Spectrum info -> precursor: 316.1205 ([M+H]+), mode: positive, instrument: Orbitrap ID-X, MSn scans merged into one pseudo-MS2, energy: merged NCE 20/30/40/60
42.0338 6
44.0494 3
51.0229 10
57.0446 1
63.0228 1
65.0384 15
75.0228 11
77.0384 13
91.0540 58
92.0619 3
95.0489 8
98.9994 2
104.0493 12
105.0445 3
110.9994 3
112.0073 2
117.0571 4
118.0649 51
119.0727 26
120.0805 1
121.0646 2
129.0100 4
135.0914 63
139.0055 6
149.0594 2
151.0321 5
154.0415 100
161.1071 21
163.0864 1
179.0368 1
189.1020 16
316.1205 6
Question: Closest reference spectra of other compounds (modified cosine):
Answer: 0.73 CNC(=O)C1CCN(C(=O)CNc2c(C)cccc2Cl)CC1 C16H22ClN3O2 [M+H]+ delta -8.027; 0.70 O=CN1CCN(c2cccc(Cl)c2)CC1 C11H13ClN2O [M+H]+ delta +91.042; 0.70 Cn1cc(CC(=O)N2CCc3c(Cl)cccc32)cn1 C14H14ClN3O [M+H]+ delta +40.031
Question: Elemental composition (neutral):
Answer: C17H18ClN3O
Question: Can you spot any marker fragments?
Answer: 77.0384 = phenyl
Question: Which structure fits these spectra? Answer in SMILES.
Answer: CC(=NNC(=O)C(C)Nc1cccc(Cl)c1)c1ccccc1
